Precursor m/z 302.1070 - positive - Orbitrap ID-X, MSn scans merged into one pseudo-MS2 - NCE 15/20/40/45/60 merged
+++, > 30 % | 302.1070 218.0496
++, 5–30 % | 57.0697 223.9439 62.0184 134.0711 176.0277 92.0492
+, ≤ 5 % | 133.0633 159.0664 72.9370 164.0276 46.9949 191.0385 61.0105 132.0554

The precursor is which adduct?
[M+H]+
Write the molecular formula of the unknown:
C14H15N5OS
Can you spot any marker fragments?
57.0697 = butyl cation
In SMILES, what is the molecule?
CC(C)CC(=O)Nc1cccc(-c2nn3cnnc3s2)c1
